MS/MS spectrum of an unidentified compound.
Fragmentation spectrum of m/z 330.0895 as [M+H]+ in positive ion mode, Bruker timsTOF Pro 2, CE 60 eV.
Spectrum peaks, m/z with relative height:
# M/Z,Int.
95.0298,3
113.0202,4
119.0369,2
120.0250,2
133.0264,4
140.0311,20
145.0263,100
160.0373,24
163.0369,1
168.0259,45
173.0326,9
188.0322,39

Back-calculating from [M+H]+, 330.0895 - 1.0073 yields a neutral mass of 329.0822 Da.
74 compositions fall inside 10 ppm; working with C14H14F3N3OS (+3.8 ppm; RDBE 8).
Fragment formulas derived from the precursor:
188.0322 C8H5F3NO+, loss of C6H10N2S
168.0259 C8H4F2NO+, loss of C6H11FN2S
160.0373 C7H5F3N+, loss of C7H10N2OS
145.0263 C7H4F3+, loss of C7H11N3OS
140.0311 C7H4F2N+, loss of C7H11FN2OS
Bond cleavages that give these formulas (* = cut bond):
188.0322 *C(=O)N(*)c1ccc(C(F)(F)F)cc1
160.0373 *N(*)c1ccc(C(F)(F)F)cc1
145.0263 *c1ccc(C(F)(F)F)cc1
The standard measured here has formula C14H14F3N3OS and structure CCc1nnsc1C(=O)N(CC)c1ccc(C(F)(F)F)cc1.
